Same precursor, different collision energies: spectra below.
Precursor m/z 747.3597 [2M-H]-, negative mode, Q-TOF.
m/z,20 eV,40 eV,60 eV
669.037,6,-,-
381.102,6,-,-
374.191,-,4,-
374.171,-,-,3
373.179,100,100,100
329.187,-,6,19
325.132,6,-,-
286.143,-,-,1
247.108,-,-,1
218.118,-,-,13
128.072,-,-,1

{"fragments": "373.179 C20H25N2O5-, 329.187 C19H25N2O3-, 218.118 C13H16NO2-", "formula": "C20H26N2O5", "smiles": "CC1CC(C(=O)Nc2ccc(C(=O)N3CCC(C(=O)O)CC3)cc2)CCO1", "name": "1-[4-(2-methyloxane-4-amido)benzoyl]piperidine-4-carboxylic acid"}
